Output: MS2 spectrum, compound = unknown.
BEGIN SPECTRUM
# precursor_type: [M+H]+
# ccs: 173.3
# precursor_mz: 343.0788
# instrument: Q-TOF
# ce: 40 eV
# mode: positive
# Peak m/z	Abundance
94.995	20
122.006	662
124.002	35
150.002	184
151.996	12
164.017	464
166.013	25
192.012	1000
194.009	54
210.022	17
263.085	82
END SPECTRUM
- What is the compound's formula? C14H18N2O4S2
- Structure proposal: Cc1oc(-c2cccs2)nc1C(=O)N(C)C(C)CS(C)(=O)=O
- Any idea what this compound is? N-(1-methanesulfonylpropan-2-yl)-N,5-dimethyl-2-(thiophen-2-yl)-1,3-oxazole-4-carboxamide
